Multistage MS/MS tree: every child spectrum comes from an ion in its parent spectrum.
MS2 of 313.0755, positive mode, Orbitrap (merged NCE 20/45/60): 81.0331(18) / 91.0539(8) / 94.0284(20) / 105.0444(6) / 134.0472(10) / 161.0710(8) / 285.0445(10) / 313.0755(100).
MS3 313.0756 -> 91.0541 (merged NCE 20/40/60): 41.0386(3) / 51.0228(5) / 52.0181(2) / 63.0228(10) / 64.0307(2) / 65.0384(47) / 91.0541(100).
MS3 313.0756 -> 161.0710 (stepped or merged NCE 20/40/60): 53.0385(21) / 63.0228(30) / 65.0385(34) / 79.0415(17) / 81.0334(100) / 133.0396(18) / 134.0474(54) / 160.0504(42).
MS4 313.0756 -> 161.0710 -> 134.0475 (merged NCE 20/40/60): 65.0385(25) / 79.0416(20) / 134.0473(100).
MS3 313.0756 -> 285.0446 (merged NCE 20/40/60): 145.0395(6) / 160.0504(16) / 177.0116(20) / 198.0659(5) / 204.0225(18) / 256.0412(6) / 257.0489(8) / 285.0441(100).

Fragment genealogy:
C15H13N4O2S+ -(C8H6N4O2S)-> C7H7+
C15H13N4O2S+ -(C2H4)-> C13H9N4O2S+
ADDUCT	[M+H]+
FORMULA	C15H12N4O2S
SMILES	c1ccc(-c2nnc3sc(-c4cccc(OCC)c4)nn23)o1
